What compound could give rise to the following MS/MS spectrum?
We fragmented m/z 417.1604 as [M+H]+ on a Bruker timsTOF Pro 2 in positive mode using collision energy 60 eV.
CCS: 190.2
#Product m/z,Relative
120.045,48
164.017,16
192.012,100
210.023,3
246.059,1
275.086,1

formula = C20H24N4O4S
smiles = c1cc(-c2nc(C(=O)N3CCC(C(=O)N4CCCC4C(N)=O)CC3)cs2)oc1C
name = 1-{1-[2-(5-methylfuran-2-yl)-1,3-thiazole-4-carbonyl]piperidine-4-carbonyl}pyrrolidine-2-carboxamide
